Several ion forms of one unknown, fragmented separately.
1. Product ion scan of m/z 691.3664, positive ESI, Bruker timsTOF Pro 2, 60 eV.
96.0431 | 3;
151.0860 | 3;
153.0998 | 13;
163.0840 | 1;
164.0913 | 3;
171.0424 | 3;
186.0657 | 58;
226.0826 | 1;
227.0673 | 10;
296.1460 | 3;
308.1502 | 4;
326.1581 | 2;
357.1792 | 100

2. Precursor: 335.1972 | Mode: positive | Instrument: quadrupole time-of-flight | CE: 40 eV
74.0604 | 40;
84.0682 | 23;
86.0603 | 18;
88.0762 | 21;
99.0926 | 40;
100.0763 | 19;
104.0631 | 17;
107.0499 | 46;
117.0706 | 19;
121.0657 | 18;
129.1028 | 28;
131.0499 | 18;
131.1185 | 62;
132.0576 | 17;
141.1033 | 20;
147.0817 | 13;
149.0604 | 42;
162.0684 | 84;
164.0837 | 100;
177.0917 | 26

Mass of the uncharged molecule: 334.1886 from 691.3664 as [2M+Na]+, 334.1899 from 335.1972 as [M+H]+.
Question: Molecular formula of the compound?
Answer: C18H26N2O4
Question: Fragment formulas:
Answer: from the [M+H]+ precursor, 164.0837 C10H12O2+, 162.0684 C10H10O2+, 149.0604 C9H9O2+, 131.1185 C6H15N2O+, 107.0499 C7H7O+
Question: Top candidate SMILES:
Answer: C(C)=Cc1ccc(OCC(=O)N2CCN(CCO)CC2)c(OC)c1
